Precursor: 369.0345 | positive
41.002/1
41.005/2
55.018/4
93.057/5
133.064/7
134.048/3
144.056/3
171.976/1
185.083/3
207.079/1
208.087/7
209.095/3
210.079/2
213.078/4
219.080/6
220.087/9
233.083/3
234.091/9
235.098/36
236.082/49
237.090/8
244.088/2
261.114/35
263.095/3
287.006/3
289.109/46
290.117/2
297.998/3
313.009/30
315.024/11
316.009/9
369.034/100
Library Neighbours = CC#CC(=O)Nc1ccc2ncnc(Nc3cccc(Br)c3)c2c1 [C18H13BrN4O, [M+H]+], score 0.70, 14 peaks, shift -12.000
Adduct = [M+H]+
Neutral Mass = 368.0273
Formula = C17H13BrN4O
Precursor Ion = C17H14BrN4O+
Fragments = 315.024 C14H12BrN4+; 313.009 C14H10BrN4+; 289.109 C17H13N4O+; 261.114 C16H13N4+; 235.098 C14H11N4+; 220.087 C14H10N3+; 213.078 C11H9N4O+; 93.057 C6H7N+
Np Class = Alkaloids > Anthranilic acid alkaloids > Acridone alkaloids
Groups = amide, aniline nitrogen, benzene ring, pyrimidine, aryl bromide
Smiles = C=CC(=O)Nc1ccc2ncnc(Nc3cccc(Br)c3)c2c1
Reported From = Homo sapiens
Instrument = Orbitrap ID-X
Collision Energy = NCE 20/60 merged
